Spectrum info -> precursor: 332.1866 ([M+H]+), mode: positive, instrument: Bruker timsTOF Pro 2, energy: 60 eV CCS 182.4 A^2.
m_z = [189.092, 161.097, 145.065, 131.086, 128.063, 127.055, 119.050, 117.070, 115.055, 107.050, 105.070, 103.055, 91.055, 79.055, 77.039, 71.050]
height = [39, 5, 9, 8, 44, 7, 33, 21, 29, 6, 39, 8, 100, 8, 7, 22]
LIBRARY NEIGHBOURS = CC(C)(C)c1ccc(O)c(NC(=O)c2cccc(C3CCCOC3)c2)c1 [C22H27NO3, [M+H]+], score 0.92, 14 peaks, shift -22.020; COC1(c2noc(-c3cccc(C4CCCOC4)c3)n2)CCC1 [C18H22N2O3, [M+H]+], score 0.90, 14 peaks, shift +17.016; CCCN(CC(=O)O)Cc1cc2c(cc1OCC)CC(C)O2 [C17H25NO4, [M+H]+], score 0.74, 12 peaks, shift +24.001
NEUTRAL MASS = 331.1784
CANDIDATE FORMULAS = C12H22F5N5 (-0.6 ppm), C9H26FN7O3S (-2.6 ppm), C19H25NO4 (+2.9 ppm), C9H27Cl2N9 (+8.1 ppm), C10H24F3N7S (+8.2 ppm); 26 CHNOPSFCl formulas within 10 ppm
FORMULA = C19H25NO4
PRECURSOR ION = C19H26NO4+
DIAGNOSTIC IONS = 91.055 = benzyl/tropylium
RDBE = 8
GROUPS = ester, amide, benzene ring, pyrrolidine
SMILES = CCOC(=O)C1CCCN1C(=O)c1cccc(C2CCCOC2)c1
